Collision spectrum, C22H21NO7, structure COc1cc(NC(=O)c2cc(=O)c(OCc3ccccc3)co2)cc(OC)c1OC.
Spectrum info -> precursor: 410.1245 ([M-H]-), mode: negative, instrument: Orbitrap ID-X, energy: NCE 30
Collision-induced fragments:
{"peakList": [[82.0055, 23], [110.0004, 100], [145.0653, 6], [173.0601, 8], [201.0549, 59], [319.0691, 10], [380.0771, 7], [395.1008, 9]]}
